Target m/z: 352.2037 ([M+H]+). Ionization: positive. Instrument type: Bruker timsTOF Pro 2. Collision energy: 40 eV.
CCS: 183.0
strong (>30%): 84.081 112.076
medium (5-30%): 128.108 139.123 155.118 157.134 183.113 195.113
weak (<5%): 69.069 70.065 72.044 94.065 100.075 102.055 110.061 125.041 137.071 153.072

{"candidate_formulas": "C19H30NO3P (+0.3 ppm), C18H26FN3O3 (+1.7 ppm), C26H25N (-6.5 ppm), C23H26FNO (-9.7 ppm); 33 CHNOPSFCl formulas within 10 ppm", "formula": "C18H26FN3O3", "fragments": "157.134 C8H17N2O+; 155.118 C8H15N2O+; 139.123 C8H15N2+; 112.076 C6H10NO+; 84.081 C5H10N+", "groups": "amide; urea; benzene ring; piperidine; aryl fluoride", "smiles": "N(CC)C(=O)C1CCCN(C(=O)NC(C)COc2ccc(F)cc2)C1"}
